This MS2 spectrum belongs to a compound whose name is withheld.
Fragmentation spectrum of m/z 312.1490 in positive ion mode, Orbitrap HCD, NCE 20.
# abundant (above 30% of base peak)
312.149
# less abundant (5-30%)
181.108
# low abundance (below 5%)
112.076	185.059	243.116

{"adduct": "[M+H]+", "neutral_mass": "311.1416", "precursor_ion": "C13H22N5O2S+", "fragments": "243.116 C11H19N2O2S+; 181.108 C8H13N4O+", "formula": "C13H21N5O2S", "rdbe": "6", "groups": "amide; tertiary amine; thioether; morpholine", "smiles": "O=C(C1CN(CCn2nccn2)CCO1)N1CCSCC1"}
